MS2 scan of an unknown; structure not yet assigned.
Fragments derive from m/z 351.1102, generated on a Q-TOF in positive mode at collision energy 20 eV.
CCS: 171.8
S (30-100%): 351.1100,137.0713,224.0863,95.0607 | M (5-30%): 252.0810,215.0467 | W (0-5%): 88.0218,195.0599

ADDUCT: [M+H]+
FORMULA: C13H17F3N4O2S
RDBE: 6
SMILES: Cn1cc(CCC(=O)N2CSCC2C(=O)NCC(F)(F)F)cn1
NAME: 3-[3-(1-methyl-1H-pyrazol-4-yl)propanoyl]-N-(2,2,2-trifluoroethyl)-1,3-thiazolidine-4-carboxamide
